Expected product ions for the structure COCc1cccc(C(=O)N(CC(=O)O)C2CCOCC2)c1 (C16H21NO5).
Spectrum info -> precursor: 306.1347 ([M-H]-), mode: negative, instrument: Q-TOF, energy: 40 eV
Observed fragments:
- Tall [over 30%]: 121.066 [C8H9O-] 146.061 [C9H8NO-] 178.087 [C10H12NO2-]
- Medium [5 to 30%]: 89.040 [C7H5-] 103.055 [C8H7-] 119.050 [C8H7O-] 145.053 [C9H7NO-] 185.082 200.108 [C13H14NO-] 214.123 [C14H16NO-]
- Short [up to 5%]: 116.051 [C8H6N-] 144.081 [C10H10N-] 148.076 [C9H10NO-] 161.096 177.080 [C10H11NO2-] 230.119 [C14H16NO2-]
